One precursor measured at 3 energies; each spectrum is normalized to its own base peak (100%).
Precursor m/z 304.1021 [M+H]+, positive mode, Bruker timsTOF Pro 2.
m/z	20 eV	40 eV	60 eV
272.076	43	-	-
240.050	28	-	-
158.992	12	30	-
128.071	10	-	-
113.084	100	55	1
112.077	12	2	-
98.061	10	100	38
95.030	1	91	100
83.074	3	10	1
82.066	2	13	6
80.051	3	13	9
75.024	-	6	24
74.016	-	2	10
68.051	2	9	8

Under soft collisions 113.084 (C6H11NO+) leads; under hard collisions 95.030 (C6H4F+) leads.
fragments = 272.076 C12H15FNO3S+; 240.050 C11H11FNO2S+; 158.992 C6H4FO2S+; 128.071 C6H10NO2+; 113.084 C6H11NO+; 112.077 C6H10NO+; 98.061 C5H8NO+; 95.030 C6H4F+
formula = C13H18FNO4S
smiles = COCC1CC(OC)CN1S(=O)(=O)c1ccc(F)cc1
